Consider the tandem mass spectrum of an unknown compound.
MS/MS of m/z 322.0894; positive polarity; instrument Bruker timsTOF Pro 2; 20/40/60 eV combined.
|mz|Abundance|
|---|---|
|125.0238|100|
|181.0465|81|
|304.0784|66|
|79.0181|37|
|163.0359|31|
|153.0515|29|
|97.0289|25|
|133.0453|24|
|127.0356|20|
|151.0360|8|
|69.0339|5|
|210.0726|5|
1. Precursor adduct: [M+H]+
2. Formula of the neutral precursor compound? C16H13F2NO4
3. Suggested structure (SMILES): c1(F)cc(C2CC2C(=O)NCc2ccc(C(=O)O)o2)ccc1F
